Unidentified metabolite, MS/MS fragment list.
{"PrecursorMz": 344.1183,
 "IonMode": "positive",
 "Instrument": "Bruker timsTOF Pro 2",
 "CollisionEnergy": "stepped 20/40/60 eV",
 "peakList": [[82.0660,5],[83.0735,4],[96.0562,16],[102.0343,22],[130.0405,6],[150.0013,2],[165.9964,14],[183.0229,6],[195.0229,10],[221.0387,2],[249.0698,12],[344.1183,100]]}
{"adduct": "[M+H]+", "precursor_ion": "C16H18N5O2S+", "fragments": "249.0698 C12H13N2O2S+; 165.9964 C7H4NO2S+; 130.0405 C7H4N3+; 102.0343 C7H4N+; 96.0562 C4H6N3+; 83.0735 C5H9N+; 82.0660 C5H8N+", "formula": "C16H17N5O2S", "smiles": "N#Cc1ccccc1S(=O)(=O)N1CCC(Nc2cccnn2)CC1"}
